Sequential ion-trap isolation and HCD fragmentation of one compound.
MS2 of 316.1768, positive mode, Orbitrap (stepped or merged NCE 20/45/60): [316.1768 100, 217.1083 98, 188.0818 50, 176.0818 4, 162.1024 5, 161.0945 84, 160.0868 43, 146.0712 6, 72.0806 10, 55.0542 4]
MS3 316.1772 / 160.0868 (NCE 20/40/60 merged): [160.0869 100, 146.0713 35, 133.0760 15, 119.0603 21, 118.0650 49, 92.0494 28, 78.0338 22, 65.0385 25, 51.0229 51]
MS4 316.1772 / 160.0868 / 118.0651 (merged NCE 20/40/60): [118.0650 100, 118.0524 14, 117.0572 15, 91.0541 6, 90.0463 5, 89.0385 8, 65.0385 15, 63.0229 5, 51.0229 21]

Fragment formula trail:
C16H22N5O2+, minus C7H12N2O2 gives C9H10N3+, minus CH2N2 gives C8H8N+
{"adduct": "[M+H]+", "formula": "C16H21N5O2", "smiles": "Cc1cc(C(=O)N2CC(=O)NCC2(C)C)c2c(C)nn(C)c2n1"}
